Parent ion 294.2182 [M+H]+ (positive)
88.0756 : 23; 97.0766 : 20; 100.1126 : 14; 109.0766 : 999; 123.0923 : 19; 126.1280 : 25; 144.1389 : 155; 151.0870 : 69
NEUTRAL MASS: 293.2103
FORMULA: C16H27N3O2
FRAGMENTS: 151.0870 C8H11N2O+; 144.1389 C8H18NO+; 109.0766 C6H9N2+
GROUPS: amide; pyrazole
SMILES: Cc1c(CCC(=O)N2CCCOC(C(C)C)C2)cnn1C
INSTRUMENT: Bruker timsTOF Pro 2
COLLISION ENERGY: 40 eV
CCS: 174.4
